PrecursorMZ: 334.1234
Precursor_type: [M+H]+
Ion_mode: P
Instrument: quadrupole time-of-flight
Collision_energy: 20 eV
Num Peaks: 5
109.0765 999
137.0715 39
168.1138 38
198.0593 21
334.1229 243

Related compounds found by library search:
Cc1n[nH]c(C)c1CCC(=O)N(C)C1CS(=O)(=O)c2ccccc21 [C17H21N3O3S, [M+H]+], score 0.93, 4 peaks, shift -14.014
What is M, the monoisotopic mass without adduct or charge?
333.1147
Identify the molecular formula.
C16H19N3O3S
Fragment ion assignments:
168.1138 C8H14N3O+, 137.0715 C7H9N2O+, 109.0765 C6H9N2+
RDBE:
9
Groups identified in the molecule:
amide, sulfone, benzene ring, pyrazole
Putative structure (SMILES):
Cc1n[nH]c(C)c1CC(=O)N(C)C1CS(=O)(=O)c2ccccc21
